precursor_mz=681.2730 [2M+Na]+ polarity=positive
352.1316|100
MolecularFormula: C22H19NO2. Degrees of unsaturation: 14. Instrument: Bruker timsTOF Pro 2. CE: 20 eV. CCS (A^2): 259.4.
